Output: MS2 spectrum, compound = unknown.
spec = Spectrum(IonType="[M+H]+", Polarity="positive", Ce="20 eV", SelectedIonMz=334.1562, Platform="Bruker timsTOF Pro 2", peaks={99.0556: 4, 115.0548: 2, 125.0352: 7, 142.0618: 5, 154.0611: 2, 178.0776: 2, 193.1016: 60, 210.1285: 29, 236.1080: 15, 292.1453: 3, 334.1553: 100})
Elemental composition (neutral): C20H19N3O2. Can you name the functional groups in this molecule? urea; benzene ring. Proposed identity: N-(5-methyl-1,2-oxazol-3-yl)-4-phenyl-1,2,3,4-tetrahydroisoquinoline-2-carboxamide. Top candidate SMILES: Cc1cc(NC(=O)N2Cc3ccccc3C(c3ccccc3)C2)no1.
